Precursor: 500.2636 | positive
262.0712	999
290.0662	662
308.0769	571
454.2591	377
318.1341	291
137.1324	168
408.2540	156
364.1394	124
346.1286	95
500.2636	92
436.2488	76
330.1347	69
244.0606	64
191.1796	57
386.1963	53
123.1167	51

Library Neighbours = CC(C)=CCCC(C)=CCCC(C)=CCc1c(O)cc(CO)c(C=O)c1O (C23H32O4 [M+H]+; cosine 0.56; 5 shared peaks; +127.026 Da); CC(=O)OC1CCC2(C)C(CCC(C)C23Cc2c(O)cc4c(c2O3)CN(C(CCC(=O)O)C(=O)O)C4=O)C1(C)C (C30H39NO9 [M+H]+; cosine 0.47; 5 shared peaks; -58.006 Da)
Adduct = [M+H]+
Candidate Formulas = C28H37NO7 (-1.4 ppm), C15H35F5N9O2P (-1.7 ppm), C30H31F2N5 (+3.1 ppm); 77 CHNOPSFCl formulas within 5 ppm
Formula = C28H37NO7
Fragments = 308.0769 C14H14NO7+; 290.0662 C14H12NO6+; 262.0712 C13H12NO5+
Instrument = Orbitrap ID-X
Collision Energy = 20% (normalized)
